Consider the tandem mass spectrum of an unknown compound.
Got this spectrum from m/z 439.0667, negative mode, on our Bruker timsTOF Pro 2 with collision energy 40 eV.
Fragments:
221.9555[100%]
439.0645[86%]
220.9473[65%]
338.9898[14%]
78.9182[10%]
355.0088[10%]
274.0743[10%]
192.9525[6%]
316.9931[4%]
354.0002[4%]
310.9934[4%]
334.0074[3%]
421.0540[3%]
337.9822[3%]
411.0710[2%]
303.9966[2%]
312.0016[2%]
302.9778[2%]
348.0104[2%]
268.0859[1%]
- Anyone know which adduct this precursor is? [M-H]-
- Looking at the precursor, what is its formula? C22H20BrN2O3-
- From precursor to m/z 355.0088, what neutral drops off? C5H8O
- What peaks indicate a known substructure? 78.9182 = bromide
- Neutral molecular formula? C22H21BrN2O3
- Structure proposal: O=C(c1cc(=O)c2cc(Br)ccc2[nH]1)N(Cc1ccccc1)CC1CCCO1
